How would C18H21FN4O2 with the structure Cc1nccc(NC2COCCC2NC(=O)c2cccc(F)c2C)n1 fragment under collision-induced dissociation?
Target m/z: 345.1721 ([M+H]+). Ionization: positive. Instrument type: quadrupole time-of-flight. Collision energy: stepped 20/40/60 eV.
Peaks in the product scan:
strong (>30%): 137.0405 [C8H6FO+] 345.1727 [C18H22FN4O2+]
medium (5-30%): 83.0493 [C5H7O+] 109.0455 [C7H6F+] 110.0720 122.0720 136.0879 164.0824 [C8H10N3O+] 192.1138
weak (<5%): 83.0295 95.0611 162.1032 174.1032 327.1622 [C18H20FN4O+]
CCS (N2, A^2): 186.9
